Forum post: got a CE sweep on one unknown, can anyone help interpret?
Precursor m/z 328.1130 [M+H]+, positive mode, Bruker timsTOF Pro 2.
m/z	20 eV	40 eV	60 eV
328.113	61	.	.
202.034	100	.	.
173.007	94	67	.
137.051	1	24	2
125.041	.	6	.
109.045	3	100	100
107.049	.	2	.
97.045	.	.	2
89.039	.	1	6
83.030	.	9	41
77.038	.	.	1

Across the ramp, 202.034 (C8H9FNO2S+) is the base peak at the low end and 109.045 (C7H6F+) at the high end.
Question: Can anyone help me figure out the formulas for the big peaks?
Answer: 202.034 C8H9FNO2S+, 173.007 C7H6FO2S+, 109.045 C7H6F+
Question: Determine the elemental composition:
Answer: C14H18FN3O3S
Question: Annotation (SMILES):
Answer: Cc1ccc(F)c(S(=O)(=O)NCc2noc(C(C)(C)C)n2)c1
